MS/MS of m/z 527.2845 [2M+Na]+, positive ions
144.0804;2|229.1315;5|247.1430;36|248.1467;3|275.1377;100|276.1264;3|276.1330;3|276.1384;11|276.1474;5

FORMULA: C13H20N2O3
PRECURSOR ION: C26H40N4NaO6+
SMILES: C(C)#CCN(C)C(=O)CN1CCCCC(O)C1=O
NAME: N-(but-2-yn-1-yl)-2-(3-hydroxy-2-oxoazepan-1-yl)-N-methylacetamide
INSTRUMENT: Bruker timsTOF Pro 2
COLLISION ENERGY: 60 eV
CCS: 226.6
